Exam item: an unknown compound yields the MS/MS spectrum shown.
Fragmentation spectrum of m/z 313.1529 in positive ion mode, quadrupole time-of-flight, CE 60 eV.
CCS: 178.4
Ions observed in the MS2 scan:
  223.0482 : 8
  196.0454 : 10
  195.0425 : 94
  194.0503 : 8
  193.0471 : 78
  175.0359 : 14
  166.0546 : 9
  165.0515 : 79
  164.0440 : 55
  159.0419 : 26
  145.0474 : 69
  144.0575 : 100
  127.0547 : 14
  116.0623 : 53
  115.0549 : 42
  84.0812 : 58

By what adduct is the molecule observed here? [M+H]+. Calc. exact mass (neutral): 312.1449. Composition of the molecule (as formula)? C16H19F3N2O. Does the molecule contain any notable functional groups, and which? amide, primary amine, benzene ring, piperidine, trifluoromethyl. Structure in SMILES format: NC1CCCN(C(=O)C2CC2c2cccc(C(F)(F)F)c2)C1.
